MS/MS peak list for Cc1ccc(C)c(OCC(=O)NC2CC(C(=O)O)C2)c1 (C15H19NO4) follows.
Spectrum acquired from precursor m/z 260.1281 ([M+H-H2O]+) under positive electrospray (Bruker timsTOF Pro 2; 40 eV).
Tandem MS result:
91.055 <100>
147.089 <47>
84.045 <27>
139.064 <26>
91.061 <21>
CCS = 171.0
